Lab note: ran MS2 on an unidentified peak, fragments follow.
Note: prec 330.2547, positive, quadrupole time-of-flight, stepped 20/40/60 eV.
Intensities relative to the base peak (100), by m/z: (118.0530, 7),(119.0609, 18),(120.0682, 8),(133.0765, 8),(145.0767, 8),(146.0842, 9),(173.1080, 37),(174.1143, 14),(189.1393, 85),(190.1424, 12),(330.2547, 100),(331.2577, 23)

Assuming [M+H]+, subtracting the adduct gives 330.2547 - 1.0073 = 329.2474 Da for the neutral.
Candidates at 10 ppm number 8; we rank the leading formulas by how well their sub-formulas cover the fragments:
C20H31N3O +2.2 ppm, 79%
C10H29F2N9O +3.4 ppm, 16%
C13H28FN9 +6.8 ppm, 10%
C15H31F4N3 +6.1 ppm, 0%
Preferred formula C20H31N3O -- +2.2 ppm, RDBE 7, strongest fragment support.
Fragment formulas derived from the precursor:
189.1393 C12H17N2+, loss of C8H15NO
173.1080 C11H13N2+, loss of C9H19NO
146.0842 C9H10N2+, loss of C11H22NO
145.0767 C9H9N2+, loss of C11H23NO
133.0765 C8H9N2+, loss of C12H23NO
119.0609 C7H7N2+, loss of C13H25NO
118.0530 C7H6N2+, loss of C13H26NO
Explained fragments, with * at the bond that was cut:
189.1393 *CNc1ccccc1N1CCCCC1
173.1080 *Nc1ccccc1N1CCCCC1
We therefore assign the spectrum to C1CCCCC(NC(=O)CNc2ccccc2N2CCCCC2)C1, a compound of formula C20H31N3O.
